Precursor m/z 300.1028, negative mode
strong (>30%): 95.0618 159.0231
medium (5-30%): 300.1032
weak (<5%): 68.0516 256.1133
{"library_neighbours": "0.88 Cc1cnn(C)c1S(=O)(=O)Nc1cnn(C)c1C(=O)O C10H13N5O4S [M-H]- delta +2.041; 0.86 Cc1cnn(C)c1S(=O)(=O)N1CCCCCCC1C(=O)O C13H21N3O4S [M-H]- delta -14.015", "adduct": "[M-H]-", "formula": "C12H19N3O4S", "smiles": "Cc1cnn(C)c1S(=O)(=O)N1CCCC(C)C1C(=O)O", "instrument": "Bruker timsTOF Pro 2", "collision_energy": "stepped 20/40/60 eV", "ccs": "163.1"}
